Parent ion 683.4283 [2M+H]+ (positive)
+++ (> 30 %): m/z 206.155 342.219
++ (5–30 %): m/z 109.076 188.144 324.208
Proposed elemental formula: C20H27N3O2. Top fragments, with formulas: 342.219 C20H28N3O2+, 324.208 C20H26N3O+, 206.155 C13H20NO+, 188.144 C13H18N+, 109.076 C6H9N2+. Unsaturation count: 9. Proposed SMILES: Cc1n[nH]c(C)c1CC(=O)N1CCCC(CO)(Cc2ccccc2)C1. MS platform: Bruker timsTOF Pro 2. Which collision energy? 60 eV. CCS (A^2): 266.1.
